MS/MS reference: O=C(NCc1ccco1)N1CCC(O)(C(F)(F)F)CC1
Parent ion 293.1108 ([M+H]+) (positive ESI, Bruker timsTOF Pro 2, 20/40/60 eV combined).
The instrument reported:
196.059 999
81.034 97
115.036 75
152.069 67
225.085 54
135.042 45
132.062 42
77.020 25
293.112 24
95.030 22
125.021 20
105.052 20
